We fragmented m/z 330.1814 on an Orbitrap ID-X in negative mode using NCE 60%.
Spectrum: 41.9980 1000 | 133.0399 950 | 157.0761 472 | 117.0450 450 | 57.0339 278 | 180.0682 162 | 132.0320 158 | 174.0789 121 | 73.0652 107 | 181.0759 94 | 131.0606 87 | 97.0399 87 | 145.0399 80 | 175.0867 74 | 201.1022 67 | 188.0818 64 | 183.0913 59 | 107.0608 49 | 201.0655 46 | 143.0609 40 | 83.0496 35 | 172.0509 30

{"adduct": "[M-H]-", "candidate_formulas": "C13H25F4N3O2 (+1.2 ppm), C16H27F2N3S (-2.1 ppm), C18H25N3O3 (-2.8 ppm); 13 CHNOPSFCl formulas within 5 ppm", "formula": "C18H25N3O3", "smiles": "CC(C)(C)OC(=O)N1CC(Nc2ccccc2NC(=O)C2CC2)C1"}
